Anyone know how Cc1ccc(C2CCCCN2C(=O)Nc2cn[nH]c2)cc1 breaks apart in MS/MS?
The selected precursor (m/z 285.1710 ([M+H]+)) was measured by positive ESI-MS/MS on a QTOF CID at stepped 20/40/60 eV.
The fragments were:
m/z;height;Ion
105.070;100;C8H9+
176.144;94;C12H18N+
159.117;52;C12H15+
285.171;51;C16H21N4O+
131.086;30;C10H11+
84.081;28;C5H10N+
110.035;22;C4H4N3O+
129.070;16;C10H9+
